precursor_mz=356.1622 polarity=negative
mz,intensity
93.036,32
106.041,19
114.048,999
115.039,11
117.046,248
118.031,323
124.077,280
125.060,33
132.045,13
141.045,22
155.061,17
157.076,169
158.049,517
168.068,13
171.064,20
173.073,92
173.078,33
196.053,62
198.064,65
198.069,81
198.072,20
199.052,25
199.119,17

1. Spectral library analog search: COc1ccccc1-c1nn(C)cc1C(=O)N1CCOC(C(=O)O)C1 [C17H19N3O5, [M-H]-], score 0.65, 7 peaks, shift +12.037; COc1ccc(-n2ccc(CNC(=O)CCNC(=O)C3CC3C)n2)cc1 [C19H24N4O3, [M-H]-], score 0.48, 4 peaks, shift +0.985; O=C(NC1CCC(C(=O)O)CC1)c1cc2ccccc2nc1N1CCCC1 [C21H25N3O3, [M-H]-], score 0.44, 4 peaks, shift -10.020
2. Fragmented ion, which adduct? [M-H]-
3. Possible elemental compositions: C13H29Cl2N5O2 (-1.0 ppm), C19H23N3O4 (+1.7 ppm), C14H23F4N3O3 (+5.4 ppm), C14H21F2N7O2 (-8.4 ppm); 55 CHNOPSFCl formulas within 10 ppm
4. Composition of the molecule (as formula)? C19H23N3O4
5. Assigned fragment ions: 158.049 C9H6N2O-; 157.076 C10H9N2-; 124.077 C7H10NO-
6. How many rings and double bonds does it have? 10
7. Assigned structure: COc1ccccc1-c1nn(C)cc1C(=O)NC1CCC(C(=O)O)CC1
8. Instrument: Bruker timsTOF Pro 2
9. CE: 60 eV
10. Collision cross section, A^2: 192.1
